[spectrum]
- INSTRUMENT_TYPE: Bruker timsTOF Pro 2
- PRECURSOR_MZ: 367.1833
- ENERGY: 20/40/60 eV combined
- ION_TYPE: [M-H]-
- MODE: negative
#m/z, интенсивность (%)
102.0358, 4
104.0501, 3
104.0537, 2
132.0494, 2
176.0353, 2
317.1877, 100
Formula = C19H26F2N2O3
Smiles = CC(C)(C)C1CCN(C(=O)CNC(=O)c2ccccc2OC(F)F)CC1
